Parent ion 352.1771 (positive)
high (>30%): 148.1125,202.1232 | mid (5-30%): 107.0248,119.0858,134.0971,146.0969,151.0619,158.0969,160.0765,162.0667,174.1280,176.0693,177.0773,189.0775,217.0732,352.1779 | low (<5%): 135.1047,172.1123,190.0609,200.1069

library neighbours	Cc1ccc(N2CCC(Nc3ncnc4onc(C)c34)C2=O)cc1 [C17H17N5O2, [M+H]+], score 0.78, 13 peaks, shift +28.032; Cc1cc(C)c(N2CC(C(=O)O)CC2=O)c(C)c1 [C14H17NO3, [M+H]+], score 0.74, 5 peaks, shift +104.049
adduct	[M+H]+
formula	C19H21N5O2
fragments	202.1232 C13H16NO+, 162.0667 C8H8N3O+, 160.0765 C10H10NO+, 148.1125 C10H14N+, 119.0858 C9H11+
groups	lactam, benzene ring, pyrimidine
smiles	Cc1cc(C)c(N2CCC(Nc3ncnc4onc(C)c34)C2=O)c(C)c1
instrument	Bruker timsTOF Pro 2
collision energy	40 eV
ccs	186.9
